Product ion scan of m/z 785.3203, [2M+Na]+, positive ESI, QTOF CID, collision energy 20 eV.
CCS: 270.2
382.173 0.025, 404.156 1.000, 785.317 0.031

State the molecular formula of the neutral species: C19H22F3N3O2
